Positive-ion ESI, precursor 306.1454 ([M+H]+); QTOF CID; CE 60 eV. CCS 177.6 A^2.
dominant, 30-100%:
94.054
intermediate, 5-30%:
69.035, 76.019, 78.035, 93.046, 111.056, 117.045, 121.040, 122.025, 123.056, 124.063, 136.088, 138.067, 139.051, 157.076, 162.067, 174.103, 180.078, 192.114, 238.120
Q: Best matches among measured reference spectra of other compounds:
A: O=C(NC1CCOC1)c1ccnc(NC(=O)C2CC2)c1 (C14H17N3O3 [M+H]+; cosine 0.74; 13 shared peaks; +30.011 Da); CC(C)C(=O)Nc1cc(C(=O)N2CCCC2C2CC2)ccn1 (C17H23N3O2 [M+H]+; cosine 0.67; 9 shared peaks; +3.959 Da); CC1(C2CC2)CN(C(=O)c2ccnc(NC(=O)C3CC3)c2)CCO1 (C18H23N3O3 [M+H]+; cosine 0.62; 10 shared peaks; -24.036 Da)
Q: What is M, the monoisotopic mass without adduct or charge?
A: 305.1376
Q: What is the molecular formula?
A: C15H19N3O4
Q: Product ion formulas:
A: 192.114 C10H14N3O+, 123.056 C6H7N2O+, 121.040 C6H5N2O+, 94.054 C5H6N2+, 93.046 C5H5N2+
Q: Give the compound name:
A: N-{4-[(2S,4R)-4-hydroxy-2-(hydroxymethyl)pyrrolidine-1-carbonyl]pyridin-2-yl}cyclopropanecarboxamide
Q: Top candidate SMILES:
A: c1(C(=O)N2CC(O)CC2CO)ccnc(NC(=O)C2CC2)c1
